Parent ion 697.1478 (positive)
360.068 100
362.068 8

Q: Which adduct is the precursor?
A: [2M+Na]+
Q: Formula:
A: C16H16FNO4S
Q: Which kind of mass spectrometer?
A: Bruker timsTOF Pro 2
Q: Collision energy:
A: 20 eV
Q: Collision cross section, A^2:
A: 262.5
